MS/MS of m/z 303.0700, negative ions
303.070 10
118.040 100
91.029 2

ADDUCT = [M-H]-
NEUTRAL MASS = 304.0772
FORMULA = C14H10F2N4O2
SMILES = O(c1cccc(NC(=O)c2ccc3nccn3n2)c1)C(F)F
INSTRUMENT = Orbitrap ID-X
COLLISION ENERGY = 30% (normalized)
